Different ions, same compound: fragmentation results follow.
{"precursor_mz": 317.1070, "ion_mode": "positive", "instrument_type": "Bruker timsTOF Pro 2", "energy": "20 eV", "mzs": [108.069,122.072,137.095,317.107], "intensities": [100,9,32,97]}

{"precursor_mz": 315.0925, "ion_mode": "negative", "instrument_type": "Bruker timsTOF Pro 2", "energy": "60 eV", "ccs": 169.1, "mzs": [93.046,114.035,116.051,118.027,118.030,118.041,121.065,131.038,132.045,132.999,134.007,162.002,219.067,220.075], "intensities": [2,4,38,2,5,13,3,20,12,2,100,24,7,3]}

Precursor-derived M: 316.0997 from 317.1070 as [M+H]+, 316.0998 from 315.0925 as [M-H]-.
Q: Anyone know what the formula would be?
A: C15H16N4O2S
Q: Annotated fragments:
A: from the [M-H]- precursor, 162.002 C8H4NOS-, 134.007 C7H4NS-, 118.041 C6H4N3-, 116.051 C8H6N-, 114.035 C8H4N-
Q: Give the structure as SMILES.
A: Cc1cc(C#N)ccc1S(=O)(=O)Nc1cnccc1N(C)C
